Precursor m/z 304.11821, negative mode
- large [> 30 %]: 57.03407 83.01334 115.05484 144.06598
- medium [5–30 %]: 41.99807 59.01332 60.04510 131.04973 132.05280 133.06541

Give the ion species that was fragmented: [M-H]-
Formula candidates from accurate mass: C10H20N5O4P (+0.6 ppm), C11H19F4NO4 (+1.5 ppm), C16H19NO5 (-2.7 ppm); 13 CHNOPSFCl formulas within 5 ppm
Molecular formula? C16H19NO5
Hallmark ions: 59.01332 = acetate or sugar cross-ring ion, 41.99807 = cyanate
Any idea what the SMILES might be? C1COCC(CC(=O)O)N1C(=O)C1OCCc2ccccc21
MS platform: Orbitrap ID-X
Energy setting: NCE 60
